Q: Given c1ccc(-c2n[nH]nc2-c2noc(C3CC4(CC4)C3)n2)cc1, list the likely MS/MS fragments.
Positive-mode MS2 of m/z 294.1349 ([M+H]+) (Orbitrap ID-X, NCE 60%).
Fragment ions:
m/z:41.0387, rel:6 | m/z:53.0387, rel:34 | m/z:55.0180, rel:2 | m/z:55.0292, rel:4 |
m/z:55.0544, rel:3 | m/z:65.0387, rel:12 | m/z:66.0465, rel:4 | m/z:67.0543, rel:42 |
m/z:79.0544, rel:100 | m/z:81.0700, rel:48 | m/z:95.0494, rel:16 | m/z:104.0498, rel:35 |
m/z:105.0451, rel:3 | m/z:131.0609, rel:13
